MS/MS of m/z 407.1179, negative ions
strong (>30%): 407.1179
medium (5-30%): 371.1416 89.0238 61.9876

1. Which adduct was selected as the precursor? [M+Cl]-
2. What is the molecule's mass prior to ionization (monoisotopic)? 372.1485
3. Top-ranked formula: C20H21FN2O4
4. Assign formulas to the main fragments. 371.1416 C20H20FN2O4-
5. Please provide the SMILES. COc1cc(OC)cc(C(=O)NCC2CC(=O)N(c3ccc(F)cc3)C2)c1
6. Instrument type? Orbitrap ID-X
7. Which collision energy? NCE 15%
